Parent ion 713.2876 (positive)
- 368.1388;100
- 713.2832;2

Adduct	[2M+Na]+
Formula	C18H20FN3O3
Precursor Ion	C36H40F2N6NaO6+
Instrument	Bruker timsTOF Pro 2
Collision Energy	20 eV
Ccs	252.8
